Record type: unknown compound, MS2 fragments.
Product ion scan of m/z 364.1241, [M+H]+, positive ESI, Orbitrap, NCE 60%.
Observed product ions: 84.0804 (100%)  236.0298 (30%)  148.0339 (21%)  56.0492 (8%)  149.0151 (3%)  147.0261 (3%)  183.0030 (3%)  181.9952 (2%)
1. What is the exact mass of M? 363.1172
2. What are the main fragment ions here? 236.0298 C12H11ClNS+; 84.0804 C5H10N+; 56.0492 C3H6N+
3. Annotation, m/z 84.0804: C5H10N+
4. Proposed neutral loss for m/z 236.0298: C6H12N2O
5. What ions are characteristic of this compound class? 84.0804 = tetrahydropyridinium (piperidine type)
6. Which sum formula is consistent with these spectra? C18H22ClN3OS
7. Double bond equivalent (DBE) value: 9
8. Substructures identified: amide, secondary amine, benzene ring, piperidine, thiazole, aryl chloride
9. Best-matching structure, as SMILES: Cc1sc(C(C)NC(=O)C2CCCCN2)nc1-c1ccc(Cl)cc1
